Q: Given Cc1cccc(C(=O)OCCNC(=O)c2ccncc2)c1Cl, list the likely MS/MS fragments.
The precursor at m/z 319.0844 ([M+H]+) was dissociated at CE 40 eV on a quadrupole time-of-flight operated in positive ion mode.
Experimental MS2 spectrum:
| m/z | rel. int. |
|---|---|
| 78.034 | 5 |
| 79.042 | 11 |
| 80.050 | 5 |
| 93.057 | 2 |
| 94.066 | 23 |
| 106.029 | 18 |
| 121.077 | 56 |
| 123.057 | 4 |
| 125.016 | 21 |
| 149.071 | 14 |
| 153.011 | 100 |
| 197.037 | 12 |
